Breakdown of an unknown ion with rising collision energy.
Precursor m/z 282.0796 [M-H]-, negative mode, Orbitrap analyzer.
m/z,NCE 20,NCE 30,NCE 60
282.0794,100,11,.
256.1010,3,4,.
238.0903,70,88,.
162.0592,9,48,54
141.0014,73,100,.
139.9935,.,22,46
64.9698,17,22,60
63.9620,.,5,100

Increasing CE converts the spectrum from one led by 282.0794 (C13H16NO4S-) to one led by 63.9620 (O2S-).
1. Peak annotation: 238.0903 C12H16NO2S-; 162.0592 C6H12NO2S-; 141.0014 C6H5O2S-; 139.9935 C6H4O2S-; 64.9698 HO2S-; 63.9620 O2S-
2. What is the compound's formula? C13H17NO4S
3. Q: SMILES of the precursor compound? CC1CCCN(S(=O)(=O)c2ccc(C(=O)O)cc2)C1
